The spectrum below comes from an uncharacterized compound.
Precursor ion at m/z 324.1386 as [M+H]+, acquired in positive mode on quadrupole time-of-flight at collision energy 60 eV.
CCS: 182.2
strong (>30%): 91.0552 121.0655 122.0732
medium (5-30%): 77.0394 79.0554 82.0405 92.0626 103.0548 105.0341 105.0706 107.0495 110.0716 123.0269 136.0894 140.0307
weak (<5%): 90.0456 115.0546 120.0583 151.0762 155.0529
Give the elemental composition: C15H21N3O3S. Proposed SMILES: COc1ccc(S(=O)(=O)Nc2cnn(C(C)C)c2)c(C)c1C.
